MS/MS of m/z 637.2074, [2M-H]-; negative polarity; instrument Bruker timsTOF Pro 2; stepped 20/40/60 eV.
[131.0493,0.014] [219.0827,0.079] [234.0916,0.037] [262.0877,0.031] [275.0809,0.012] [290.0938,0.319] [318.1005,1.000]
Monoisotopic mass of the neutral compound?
319.1069
What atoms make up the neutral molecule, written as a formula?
C17H13N5O2
Give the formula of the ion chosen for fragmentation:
C34H25N10O4-
Enter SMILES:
Cc1cccc2cc(C(=O)Nc3cccc(-c4nnn[nH]4)c3)oc12
